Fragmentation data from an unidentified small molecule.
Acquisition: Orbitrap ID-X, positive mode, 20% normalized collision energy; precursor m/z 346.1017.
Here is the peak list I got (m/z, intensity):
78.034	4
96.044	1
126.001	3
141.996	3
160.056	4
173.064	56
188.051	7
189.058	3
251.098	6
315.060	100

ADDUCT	[M+H]+
FORMULA	C17H16FN3O2S
SMILES	CNCc1cc(-c2ccccc2F)n(S(=O)(=O)c2cccnc2)c1
NAME	Vonoprazan
